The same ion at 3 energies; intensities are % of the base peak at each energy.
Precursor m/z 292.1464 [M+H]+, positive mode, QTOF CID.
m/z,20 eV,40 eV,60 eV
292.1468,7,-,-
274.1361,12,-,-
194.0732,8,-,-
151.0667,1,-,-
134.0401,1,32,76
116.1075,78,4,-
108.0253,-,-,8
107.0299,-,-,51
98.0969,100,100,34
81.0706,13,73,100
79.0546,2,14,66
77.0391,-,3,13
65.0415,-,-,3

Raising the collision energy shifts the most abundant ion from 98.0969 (C6H12N+) to 81.0706 (C6H9+).
formula: C15H18FN3O2
smiles: N#Cc1ccc(F)c(CNC(=O)NC2CCCCC2O)c1
